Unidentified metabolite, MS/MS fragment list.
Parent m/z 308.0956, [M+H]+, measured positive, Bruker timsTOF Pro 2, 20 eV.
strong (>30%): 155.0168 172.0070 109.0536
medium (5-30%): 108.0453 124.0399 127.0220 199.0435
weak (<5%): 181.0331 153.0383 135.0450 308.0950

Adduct [M+H]+ -> M = 308.0956 - 1.0073 = 307.0883 Da
Accurate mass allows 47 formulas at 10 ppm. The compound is C15H17NO4S (+1.6 ppm, 8 rings plus double bonds).
Fragment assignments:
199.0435 C9H11O3S+, loss of C6H7NO
181.0331 C9H9O2S+, loss of C6H9NO2
172.0070 C6H6NO3S+, loss of C9H12O
155.0168 C7H7O2S+, loss of C8H11NO2
127.0220 C6H7OS+, loss of C9H11NO3
109.0536 C6H7NO+, loss of C9H11O3S
108.0453 C6H6NO+, loss of C9H12O3S
Identified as 2-ethoxy-N-(3-hydroxyphenyl)-5-methylbenzene-1-sulfonamide (C15H17NO4S); SMILES: CCOc1ccc(C)cc1S(=O)(=O)Nc1cccc(O)c1
